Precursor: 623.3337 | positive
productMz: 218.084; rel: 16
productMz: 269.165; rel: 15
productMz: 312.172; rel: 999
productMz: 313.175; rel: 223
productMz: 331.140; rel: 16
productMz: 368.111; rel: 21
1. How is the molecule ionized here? [2M+H]+
2. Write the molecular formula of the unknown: C18H21N3O2
3. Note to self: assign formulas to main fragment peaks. 312.172 C18H22N3O2+
4. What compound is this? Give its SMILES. c1c(NC(=O)CC2CCCc3ccccc32)cn(C)c1C(N)=O
5. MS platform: Bruker timsTOF Pro 2
6. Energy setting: 20 eV
7. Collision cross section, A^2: 241.9
